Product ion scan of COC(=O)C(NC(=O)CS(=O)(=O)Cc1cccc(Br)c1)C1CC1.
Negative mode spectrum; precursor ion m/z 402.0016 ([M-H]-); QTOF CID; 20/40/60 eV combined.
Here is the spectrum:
- ABUNDANT, 30-100%: 78.920
- LESS ABUNDANT, 5-30%: 182.983 246.942 402.004 63.963
- LOW ABUNDANCE, 0-5%: 201.012
